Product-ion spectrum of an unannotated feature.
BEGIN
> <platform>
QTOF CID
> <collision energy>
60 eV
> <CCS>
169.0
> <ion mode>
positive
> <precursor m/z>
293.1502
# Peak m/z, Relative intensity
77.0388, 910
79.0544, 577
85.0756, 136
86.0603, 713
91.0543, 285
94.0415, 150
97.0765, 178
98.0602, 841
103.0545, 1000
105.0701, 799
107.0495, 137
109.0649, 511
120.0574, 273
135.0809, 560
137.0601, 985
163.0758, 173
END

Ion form [M+H]+; neutral M computed as 293.1502 - 1.0073 = 292.1429.
Entry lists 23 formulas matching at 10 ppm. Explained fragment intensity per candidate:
C8H20N8O2S -0.2 ppm, 88%
C15H20N2O4 +2.1 ppm, 100%
C9H21N6O3P +5.6 ppm, 88%
C13H17FN6O -6.4 ppm, 100%
Equal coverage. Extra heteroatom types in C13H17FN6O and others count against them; C15H20N2O4 stands (+2.1 ppm, RDBE 7).
Key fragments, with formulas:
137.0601 C8H9O2+, loss of C7H12N2O2
135.0809 C9H11O+, loss of C6H10N2O3
109.0649 C7H9O+, loss of C8H12N2O3
105.0701 C8H9+, loss of C7H12N2O4
103.0545 C8H7+, loss of C7H14N2O4
98.0602 C5H8NO+, loss of C10H13NO3
86.0603 C4H8NO+, loss of C11H13NO3
79.0544 C6H7+, loss of C9H14N2O4
77.0388 C6H5+, loss of C9H16N2O4; phenyl
Fragment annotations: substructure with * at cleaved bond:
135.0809 *c1ccc2c(c1)OCC(*)C2
109.0649 *c1ccc(OC)cc1*
86.0603 *CCNC(C)=O
The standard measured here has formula C15H20N2O4 and structure C1(C(=O)NCCNC(C)=O)COc2cc(OC)ccc2C1.
